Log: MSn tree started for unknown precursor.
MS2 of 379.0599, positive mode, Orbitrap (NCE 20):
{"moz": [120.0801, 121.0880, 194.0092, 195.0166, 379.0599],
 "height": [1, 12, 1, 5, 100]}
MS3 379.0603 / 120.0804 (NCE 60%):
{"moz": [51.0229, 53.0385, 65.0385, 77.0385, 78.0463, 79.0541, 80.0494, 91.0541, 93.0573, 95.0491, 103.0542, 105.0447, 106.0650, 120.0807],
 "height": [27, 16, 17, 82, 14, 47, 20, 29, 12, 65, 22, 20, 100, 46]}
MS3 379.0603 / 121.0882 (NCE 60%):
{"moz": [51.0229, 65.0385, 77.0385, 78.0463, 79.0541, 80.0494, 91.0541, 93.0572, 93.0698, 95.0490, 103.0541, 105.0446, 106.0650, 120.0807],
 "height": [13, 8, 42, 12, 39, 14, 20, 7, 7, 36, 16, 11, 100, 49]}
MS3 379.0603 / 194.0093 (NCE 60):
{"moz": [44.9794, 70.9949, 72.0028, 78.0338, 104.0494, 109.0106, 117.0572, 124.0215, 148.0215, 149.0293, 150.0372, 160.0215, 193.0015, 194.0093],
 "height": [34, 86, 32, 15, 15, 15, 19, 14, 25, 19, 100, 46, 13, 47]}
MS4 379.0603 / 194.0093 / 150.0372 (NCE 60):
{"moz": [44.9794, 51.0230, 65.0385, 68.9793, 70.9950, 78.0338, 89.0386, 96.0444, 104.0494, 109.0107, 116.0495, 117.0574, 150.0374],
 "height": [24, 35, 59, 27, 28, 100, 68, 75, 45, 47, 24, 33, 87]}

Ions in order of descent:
C17H19N2O2S3+, minus C9H9NO2S3 gives C8H10N+
C17H19N2O2S3+, minus C9H8NO2S3 gives C8H11N+
C17H19N2O2S3+, minus C8H11NO2S gives C9H8NS2+, minus CS gives C8H8NS+
Adduct: [M+H]+
Predicted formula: C17H18N2O2S3
Proposed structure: Cc1cc(C)cc(NS(=O)(=O)c2cc(-c3nc(C)cs3)sc2C)c1
Name: N-(3,5-dimethylphenyl)-2-methyl-5-(4-methyl-1,3-thiazol-2-yl)thiophene-3-sulfonamide
